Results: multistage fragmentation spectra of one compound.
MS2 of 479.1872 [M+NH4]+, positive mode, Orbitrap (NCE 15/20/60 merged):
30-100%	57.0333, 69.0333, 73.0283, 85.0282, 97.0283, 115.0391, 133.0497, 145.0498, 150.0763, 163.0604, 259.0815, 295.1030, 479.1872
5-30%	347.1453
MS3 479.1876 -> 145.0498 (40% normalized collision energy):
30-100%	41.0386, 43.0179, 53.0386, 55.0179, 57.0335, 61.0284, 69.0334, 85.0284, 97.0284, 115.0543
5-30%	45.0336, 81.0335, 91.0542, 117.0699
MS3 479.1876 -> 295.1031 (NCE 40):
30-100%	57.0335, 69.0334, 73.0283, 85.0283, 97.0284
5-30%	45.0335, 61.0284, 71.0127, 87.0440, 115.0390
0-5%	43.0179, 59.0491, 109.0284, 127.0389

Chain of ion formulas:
C19H31N2O12+ -(C13H22N2O8)-> C6H9O4+
C19H31N2O12+ -(C8H12N2O3)-> C11H19O9+
Formula: C19H27NO12
Class: Carbohydrates and carbohydrate conjugates
Np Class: Shikimates and Phenylpropanoids / Phenylethanoids (C6-C2)
Name: Thalictricoside
Smiles: O=[N+]([O-])CCc1ccc(OC2OC(COC3OCC(O)C(O)C3O)C(O)C(O)C2O)cc1
Reported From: Sagittaria trifolia
